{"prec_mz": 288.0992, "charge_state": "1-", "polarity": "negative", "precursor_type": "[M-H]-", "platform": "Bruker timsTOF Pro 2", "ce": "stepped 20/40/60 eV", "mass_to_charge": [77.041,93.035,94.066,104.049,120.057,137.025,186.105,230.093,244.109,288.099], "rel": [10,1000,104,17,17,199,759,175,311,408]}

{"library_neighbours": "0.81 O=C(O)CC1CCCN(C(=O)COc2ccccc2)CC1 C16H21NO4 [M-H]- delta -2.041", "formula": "C14H15N3O4", "neutral_losses": "CO2 (carbon dioxide) to 244.109", "rdbe": "9", "groups": "carboxylic acid, amide, benzene ring, pyrazole", "smiles": "Cc1n[nH]c(C)c1NC(=O)COc1cccc(C(=O)O)c1", "name": "3-{[(3,5-dimethyl-1H-pyrazol-4-yl)carbamoyl]methoxy}benzoic acid"}
